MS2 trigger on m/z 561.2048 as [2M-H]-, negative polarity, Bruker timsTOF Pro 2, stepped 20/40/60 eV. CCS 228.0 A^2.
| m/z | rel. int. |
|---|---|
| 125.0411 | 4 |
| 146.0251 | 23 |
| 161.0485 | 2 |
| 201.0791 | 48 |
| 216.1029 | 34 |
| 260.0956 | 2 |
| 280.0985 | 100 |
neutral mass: 281.1063
formula: C14H16FNO4
fragments: 280.0985 C14H15FNO4-; 216.1029 C13H14NO2-; 146.0251 C8H4NO2-
smiles: c1c(OC)ccc(C(=O)N(CC(=O)O)CC2CC2)c1F
